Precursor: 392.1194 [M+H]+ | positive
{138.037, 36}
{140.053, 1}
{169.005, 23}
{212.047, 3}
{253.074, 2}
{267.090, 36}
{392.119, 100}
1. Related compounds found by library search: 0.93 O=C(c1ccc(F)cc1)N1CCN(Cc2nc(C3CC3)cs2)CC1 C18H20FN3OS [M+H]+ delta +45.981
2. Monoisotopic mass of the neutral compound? 391.1121
3. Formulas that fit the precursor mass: C19H22ClN3O2S (0.0 ppm), C11H26ClN5O4S2 (+1.7 ppm), C12H25Cl2FN5O2P (+3.7 ppm), C18H27Cl2NO2S (-4.7 ppm); 71 CHNOPSFCl formulas within 5 ppm
4. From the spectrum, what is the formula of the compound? C19H22ClN3O2S
5. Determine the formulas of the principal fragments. 267.090 C13H16ClN2O2+, 169.005 C8H6ClO2+, 138.037 C7H8NS+
6. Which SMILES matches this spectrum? COc1ccc(Cl)cc1C(=O)N1CCN(Cc2nc(C3CC3)cs2)CC1
7. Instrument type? Orbitrap ID-X
8. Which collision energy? 20% (normalized)
